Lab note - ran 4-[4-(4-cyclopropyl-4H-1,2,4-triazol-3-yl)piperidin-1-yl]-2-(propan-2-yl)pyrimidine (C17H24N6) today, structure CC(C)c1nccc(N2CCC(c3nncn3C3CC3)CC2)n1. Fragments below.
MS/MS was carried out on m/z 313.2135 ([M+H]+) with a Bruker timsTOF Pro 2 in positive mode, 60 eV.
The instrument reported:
Mz: [108.0580, 121.0764, 122.0715, 134.0721, 135.0925, 136.0880, 148.0875, 150.1030, 162.1035, 164.1187, 176.1188, 231.1612]
abundance: [544, 387, 462, 576, 444, 999, 593, 809, 754, 418, 997, 366]
annotation: [null, "C7H9N2+", "C6H8N3+", "C7H8N3+", "C8H11N2+", "C7H10N3+", "C8H10N3+", "C8H12N3+", "C9H12N3+", "C9H14N3+", "C10H14N3+", null]
